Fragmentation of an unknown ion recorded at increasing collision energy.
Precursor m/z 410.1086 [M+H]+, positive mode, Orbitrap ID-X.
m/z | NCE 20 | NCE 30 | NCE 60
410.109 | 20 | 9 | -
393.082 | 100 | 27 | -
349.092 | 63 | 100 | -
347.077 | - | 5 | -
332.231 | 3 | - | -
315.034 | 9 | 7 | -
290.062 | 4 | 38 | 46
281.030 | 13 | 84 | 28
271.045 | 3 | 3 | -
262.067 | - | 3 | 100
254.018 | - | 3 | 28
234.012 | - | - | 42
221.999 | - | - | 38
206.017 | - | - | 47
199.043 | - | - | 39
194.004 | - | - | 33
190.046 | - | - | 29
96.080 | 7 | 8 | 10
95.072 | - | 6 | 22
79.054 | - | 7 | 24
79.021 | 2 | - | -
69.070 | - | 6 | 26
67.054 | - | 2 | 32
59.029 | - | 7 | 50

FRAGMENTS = 393.082 C19H16ClF2N2O3+, 349.092 C18H16ClF2N2O+, 290.062 C15H10F2NO3+, 281.030 C13H8ClF2N2O+, 254.018 C12H7ClF2NO+, 234.012 C12H6ClFNO+, 96.080 C6H10N+, 95.072 C6H9N+
FORMULA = C19H18ClF2N3O3
NAME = Sitafloxacin
SMILES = NC1CN(c2c(F)cc3c(=O)c(C(=O)O)cn(C4CC4F)c3c2Cl)CC12CC2
